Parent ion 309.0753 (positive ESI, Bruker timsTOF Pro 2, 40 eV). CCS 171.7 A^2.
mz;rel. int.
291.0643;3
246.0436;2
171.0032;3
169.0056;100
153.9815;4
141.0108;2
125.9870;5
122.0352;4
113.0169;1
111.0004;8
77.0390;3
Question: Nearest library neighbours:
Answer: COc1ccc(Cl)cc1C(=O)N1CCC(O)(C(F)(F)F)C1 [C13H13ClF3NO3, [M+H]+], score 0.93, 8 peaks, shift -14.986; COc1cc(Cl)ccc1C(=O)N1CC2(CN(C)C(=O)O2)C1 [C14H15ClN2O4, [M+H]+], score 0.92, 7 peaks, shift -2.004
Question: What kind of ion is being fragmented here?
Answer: [M+H]+
Question: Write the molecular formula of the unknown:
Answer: C13H13ClN4O3
Question: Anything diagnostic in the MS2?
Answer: 77.0390 = phenyl
Question: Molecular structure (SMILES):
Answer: COc1cc(Cl)ccc1C(=O)Nc1ccn(CC(N)=O)n1
